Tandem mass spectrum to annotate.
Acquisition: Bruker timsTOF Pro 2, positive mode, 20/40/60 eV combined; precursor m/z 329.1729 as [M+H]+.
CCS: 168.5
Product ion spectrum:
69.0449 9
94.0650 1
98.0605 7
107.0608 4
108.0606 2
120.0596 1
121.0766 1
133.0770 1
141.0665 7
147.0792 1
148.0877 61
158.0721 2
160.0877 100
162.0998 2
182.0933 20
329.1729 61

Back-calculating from [M+H]+, 329.1729 - 1.0073 yields a neutral mass of 328.1656 Da.
formula_candidates=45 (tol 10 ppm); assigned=C16H20N6O2; error=+2.6 ppm; rdbe=10
What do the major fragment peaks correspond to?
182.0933 C8H12N3O2+, loss of C8H9N3
160.0877 C9H10N3+, loss of C7H11N3O2
148.0877 C8H10N3+, loss of C8H11N3O2
141.0665 C6H9N2O2+, loss of C10H12N4
69.0449 C3H5N2+, loss of C13H16N4O2
Fragment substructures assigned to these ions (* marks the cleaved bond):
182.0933 *CN1CCOCC1c1nc(C)no1
160.0877 *Cc1cnc2nc(C)cc(C)n12
148.0877 *c1cnc2nc(C)cc(C)n12
141.0665 *COCC(*)c1nc(C)no1
Structure: Cc1cc(C)n2c(CN3CCOCC3c3nc(C)no3)cnc2n1 (C16H20N6O2).
